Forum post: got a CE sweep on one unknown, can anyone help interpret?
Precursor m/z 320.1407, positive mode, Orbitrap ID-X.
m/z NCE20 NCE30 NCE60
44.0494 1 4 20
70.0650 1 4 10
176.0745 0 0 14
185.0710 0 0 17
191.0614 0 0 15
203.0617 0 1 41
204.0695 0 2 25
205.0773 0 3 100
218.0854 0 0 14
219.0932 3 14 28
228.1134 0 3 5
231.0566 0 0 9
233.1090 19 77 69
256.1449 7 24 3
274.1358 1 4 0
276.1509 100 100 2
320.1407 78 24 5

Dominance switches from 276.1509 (C15H19FN3O+) to 205.0773 (C11H10FN2O+) across the collision energy range.
Adduct: [M+H]+
Determine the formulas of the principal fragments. 276.1509 C15H19FN3O+, 256.1449 C15H18N3O+, 233.1090 C13H14FN2O+, 219.0932 C12H12FN2O+, 218.0854 C12H11FN2O+, 205.0773 C11H10FN2O+, 204.0695 C11H9FN2O+, 203.0617 C11H8FN2O+
What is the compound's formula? C16H18FN3O3
Structure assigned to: norfloxacin
Structure, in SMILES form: CCn1cc(C(=O)O)c(=O)c2cc(F)c(N3CCNCC3)cc21
